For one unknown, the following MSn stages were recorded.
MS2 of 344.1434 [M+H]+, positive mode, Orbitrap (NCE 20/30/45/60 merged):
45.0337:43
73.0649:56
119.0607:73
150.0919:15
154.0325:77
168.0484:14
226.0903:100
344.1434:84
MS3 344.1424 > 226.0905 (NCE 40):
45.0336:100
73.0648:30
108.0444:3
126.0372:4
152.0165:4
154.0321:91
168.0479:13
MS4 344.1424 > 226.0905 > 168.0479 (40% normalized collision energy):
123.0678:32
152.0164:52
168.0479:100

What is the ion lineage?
C18H22N3O2S+ -(C7H6N2)-> C11H16NO2S+ -(C3H6O)-> C8H10NOS+
MolecularFormula: C18H21N3O2S
Identify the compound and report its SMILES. COCCCOc1ccnc(CSc2nc3ccccc3[nH]2)c1C
